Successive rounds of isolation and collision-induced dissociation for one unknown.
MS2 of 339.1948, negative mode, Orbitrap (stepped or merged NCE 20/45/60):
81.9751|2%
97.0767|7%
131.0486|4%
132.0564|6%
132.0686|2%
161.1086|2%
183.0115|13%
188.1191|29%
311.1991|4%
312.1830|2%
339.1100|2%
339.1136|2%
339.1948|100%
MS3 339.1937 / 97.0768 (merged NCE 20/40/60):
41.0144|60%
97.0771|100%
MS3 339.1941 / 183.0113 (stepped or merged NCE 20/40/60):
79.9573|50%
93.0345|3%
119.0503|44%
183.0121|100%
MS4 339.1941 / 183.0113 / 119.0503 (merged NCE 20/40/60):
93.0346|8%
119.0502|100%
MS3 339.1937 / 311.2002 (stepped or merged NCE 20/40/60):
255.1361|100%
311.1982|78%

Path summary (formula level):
C18H23N6O-, minus C13H14N4O gives C5H9N2-
C18H23N6O-, minus CO gives C17H23N6-
{"adduct": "[M-H]-", "formula": "C18H24N6O", "smiles": "CC(CC)n1ncc2c(C(=O)Nc3c(C)nn(C)c3C)cc(C)nc21"}
